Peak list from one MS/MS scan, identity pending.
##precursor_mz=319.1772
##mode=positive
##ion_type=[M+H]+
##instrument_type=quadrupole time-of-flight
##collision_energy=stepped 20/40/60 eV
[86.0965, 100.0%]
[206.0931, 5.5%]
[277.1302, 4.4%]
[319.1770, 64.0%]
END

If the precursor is [M+H]+, then M = 319.1772 - 1.0073 = 318.1699 Da.
Mass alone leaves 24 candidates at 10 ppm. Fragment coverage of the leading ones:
C9H22N10OS +0.1 ppm, 100%
C13H23FN4O4 -1.3 ppm, 100%
C16H22N4O3 +2.3 ppm, 100%
Candidate C16H22N4O3 preferred (+2.3 ppm, RDBE 8); candidates such as C9H22N10OS achieve the same coverage only with more heteroatom kinds.
So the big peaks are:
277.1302 C13H17N4O3+, loss of propene (C3H6)
206.0931 C10H12N3O2+, loss of C6H11NO
86.0965 C5H12N+, loss of C11H11N3O3
Fragment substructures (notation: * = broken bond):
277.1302 *N(C)CC(=O)Nc1ccc(OCc2noc(C)n2)cc1
206.0931 *Nc1ccc(OCc2noc(C)n2)cc1
86.0965 *CN(C)C(C)C
Answer: 2-[methyl(propan-2-yl)amino]-N-{4-[(5-methyl-1,2,4-oxadiazol-3-yl)methoxy]phenyl}acetamide; C16H22N4O3; Cc1nc(COc2ccc(NC(=O)CN(C)C(C)C)cc2)no1
